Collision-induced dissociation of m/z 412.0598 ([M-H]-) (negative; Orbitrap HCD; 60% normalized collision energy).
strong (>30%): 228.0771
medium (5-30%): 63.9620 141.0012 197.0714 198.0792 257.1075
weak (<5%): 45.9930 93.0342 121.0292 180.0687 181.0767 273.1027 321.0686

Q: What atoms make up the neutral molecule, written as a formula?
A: C19H15N3O6S
Q: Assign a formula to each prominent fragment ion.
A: 228.0771 C12H10N3O2-; 197.0714 C12H9N2O-; 63.9620 O2S-
Q: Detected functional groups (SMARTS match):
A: carboxylic acid, aniline nitrogen, nitro, sulfonamide, benzene ring, pyridine
Q: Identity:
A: Alofanib
Q: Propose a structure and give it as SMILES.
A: Cc1cc([N+](=O)[O-])c(NS(=O)(=O)c2cccc(C(=O)O)c2)cc1-c1cccnc1
